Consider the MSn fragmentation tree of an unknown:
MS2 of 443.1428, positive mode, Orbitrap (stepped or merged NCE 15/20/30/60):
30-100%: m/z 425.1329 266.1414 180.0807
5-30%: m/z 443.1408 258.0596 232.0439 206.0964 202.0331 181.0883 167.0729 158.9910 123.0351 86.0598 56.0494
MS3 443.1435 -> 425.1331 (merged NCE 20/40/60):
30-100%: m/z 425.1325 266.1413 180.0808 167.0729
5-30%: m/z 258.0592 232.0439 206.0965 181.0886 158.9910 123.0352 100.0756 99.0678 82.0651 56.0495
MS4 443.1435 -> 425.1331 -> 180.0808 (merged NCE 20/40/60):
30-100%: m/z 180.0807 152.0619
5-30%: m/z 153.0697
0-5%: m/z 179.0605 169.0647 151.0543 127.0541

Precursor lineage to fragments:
C23H24FN2O4S+ -(H2O)-> C23H22FN2O3S+ -(C10H12FNO3S)-> C13H10N+
Ion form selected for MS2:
[M+H]+
Based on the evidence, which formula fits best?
C23H23FN2O4S
Give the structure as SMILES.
c1cc(F)ccc1S(=O)(=O)N(CCO)CC(O)Cn1c2ccccc2c2ccccc21
